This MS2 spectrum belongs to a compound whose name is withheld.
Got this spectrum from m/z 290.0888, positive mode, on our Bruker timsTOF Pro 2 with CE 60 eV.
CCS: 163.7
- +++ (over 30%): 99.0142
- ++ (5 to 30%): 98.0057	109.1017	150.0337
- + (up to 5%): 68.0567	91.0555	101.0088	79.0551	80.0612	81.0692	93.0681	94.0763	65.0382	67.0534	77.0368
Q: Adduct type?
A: [M+H]+
Q: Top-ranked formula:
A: C12H19NO3S2
Q: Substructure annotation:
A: sulfone, alcohol, thiazole
Q: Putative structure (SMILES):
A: CC1CCC(O)(CS(=O)(=O)Cc2nccs2)CC1
Q: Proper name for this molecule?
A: 4-methyl-1-{[(1,3-thiazol-2-yl)methanesulfonyl]methyl}cyclohexan-1-ol
